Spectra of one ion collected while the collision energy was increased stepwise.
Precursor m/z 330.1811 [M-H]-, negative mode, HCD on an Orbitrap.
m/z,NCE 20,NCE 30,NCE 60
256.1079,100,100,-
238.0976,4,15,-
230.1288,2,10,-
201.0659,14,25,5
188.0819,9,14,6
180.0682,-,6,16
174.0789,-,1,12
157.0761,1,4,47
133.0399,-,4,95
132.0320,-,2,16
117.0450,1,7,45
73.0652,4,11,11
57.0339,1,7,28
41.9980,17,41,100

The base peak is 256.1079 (C14H14N3O2-) when the collision energy is low and 41.9980 (CNO-) when it is high.
Best-fit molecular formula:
C18H25N3O3
Tentative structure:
CC(C)(C)OC(=O)N1CC(Nc2ccccc2NC(=O)C2CC2)C1
